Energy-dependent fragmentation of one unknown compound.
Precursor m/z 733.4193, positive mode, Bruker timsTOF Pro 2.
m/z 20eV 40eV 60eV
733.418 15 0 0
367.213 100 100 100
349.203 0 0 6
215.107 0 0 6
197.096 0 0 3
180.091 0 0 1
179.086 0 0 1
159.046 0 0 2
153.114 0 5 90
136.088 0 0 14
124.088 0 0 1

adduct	[2M+H]+
fragments	367.213 C21H27N4O2+, 153.114 C7H13N4+, 136.088 C7H10N3+
formula	C21H26N4O2
smiles	CC1(C)CC2(CC2C(=O)NCc2nnc3n2CCCC3)c2ccccc2O1
